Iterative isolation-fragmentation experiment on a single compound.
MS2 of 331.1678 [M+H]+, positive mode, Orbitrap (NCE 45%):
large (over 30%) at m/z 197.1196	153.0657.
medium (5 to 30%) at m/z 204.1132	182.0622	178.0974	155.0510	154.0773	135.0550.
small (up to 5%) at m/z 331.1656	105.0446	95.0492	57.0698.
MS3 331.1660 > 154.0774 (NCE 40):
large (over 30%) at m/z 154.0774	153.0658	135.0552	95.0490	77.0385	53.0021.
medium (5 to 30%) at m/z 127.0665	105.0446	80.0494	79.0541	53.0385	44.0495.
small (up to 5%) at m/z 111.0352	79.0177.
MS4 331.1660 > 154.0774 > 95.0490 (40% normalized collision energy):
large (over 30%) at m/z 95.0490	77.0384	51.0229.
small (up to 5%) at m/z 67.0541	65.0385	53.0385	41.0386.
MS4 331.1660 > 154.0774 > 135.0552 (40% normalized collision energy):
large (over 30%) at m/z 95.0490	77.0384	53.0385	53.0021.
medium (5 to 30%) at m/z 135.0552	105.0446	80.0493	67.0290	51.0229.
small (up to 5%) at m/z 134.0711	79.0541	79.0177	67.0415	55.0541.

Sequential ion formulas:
C16H20FN6O+ -(C9H11N3O)-> C7H9FN3+
Elemental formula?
C16H19FN6O
Tentative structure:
Cc1ncnc(N2CCN(C(=O)c3cc(C4CC4)[nH]n3)CC2)c1F
